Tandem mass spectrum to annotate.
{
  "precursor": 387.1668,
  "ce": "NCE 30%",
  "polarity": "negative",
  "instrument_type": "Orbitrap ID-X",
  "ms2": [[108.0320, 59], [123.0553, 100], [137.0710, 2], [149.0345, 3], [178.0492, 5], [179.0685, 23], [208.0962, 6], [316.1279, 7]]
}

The [M-H]- assignment implies a neutral mass of 387.1668 + 1.0073 = 388.1741 Da.
Formula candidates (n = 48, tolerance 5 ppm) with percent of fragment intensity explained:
C14H25ClN8O3 +0.7 ppm, 100%
C13H25N8O4P +1.1 ppm, 100%
C19H24N4O5 -1.5 ppm, 100%
C12H21FN10O4 +2.4 ppm, 100%
C12H24N10O3S -3.3 ppm, 100%
Tied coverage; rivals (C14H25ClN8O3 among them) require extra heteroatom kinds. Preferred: C19H24N4O5, -1.5 ppm, RDBE 10.
Major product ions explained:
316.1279 C16H18N3O4-, loss of C3H5NO
149.0345 C7H5N2O2-, loss of C12H18N2O3
123.0553 C6H7N2O-, loss of C13H16N2O4
108.0320 C5H4N2O-, loss of C14H19N2O4
Annotation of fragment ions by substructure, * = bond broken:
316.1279 *Nc1ccc(OCC(=O)NCc2cc(OC)cc(OC)c2)nc1
123.0553 *COc1ccc(N*)cn1
108.0320 *Nc1ccc(O*)nc1
Pretty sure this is N-[(3,5-DIMETHOXYPHENYL)METHYL]-2-({5-[(ETHYLCARBAMOYL)AMINO]PYRIDIN-2-YL}OXY)ACETAMIDE, C19H24N4O5, SMILES CCNC(=O)Nc1ccc(OCC(=O)NCc2cc(OC)cc(OC)c2)nc1.
